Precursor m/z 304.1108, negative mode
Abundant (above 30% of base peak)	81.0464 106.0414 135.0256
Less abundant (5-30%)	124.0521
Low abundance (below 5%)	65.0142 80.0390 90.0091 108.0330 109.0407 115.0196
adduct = [M-H]-
candidate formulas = C15H16FN3O3 (+1.7 ppm), C12H20ClF4NO (+3.7 ppm), C14H21ClFNO3 (-4.3 ppm), C8H21F2N5OS2 (+8.3 ppm); 41 CHNOPSFCl formulas within 10 ppm
formula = C15H16FN3O3
fragments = 135.0256 C8H4FO-, 124.0521 C5H6N3O-, 106.0414 C5H4N3-, 90.0091 C4N3-
smiles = COC(=O)C(CNC(=O)c1cn[nH]c1C)c1ccc(F)cc1
instrument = Bruker timsTOF Pro 2
collision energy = 60 eV
ccs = 176.4
